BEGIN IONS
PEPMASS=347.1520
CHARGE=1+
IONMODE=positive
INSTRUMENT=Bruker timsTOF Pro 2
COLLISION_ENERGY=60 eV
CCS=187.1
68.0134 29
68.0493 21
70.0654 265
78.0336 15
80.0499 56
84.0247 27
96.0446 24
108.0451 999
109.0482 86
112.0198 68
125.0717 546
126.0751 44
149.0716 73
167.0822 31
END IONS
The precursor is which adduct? [M+H]+
What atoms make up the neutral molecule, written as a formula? C17H19FN4O3
Fragment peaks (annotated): 112.0198 C5H3FNO+, 80.0499 C5H6N+, 70.0654 C4H8N+
What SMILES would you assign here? CC(=O)NCc1cc(OC2CCN(C(=O)c3cc(F)c[nH]3)C2)ccn1
Name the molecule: N-[(4-{[1-(4-fluoro-1H-pyrrole-2-carbonyl)pyrrolidin-3-yl]oxy}pyridin-2-yl)methyl]acetamide
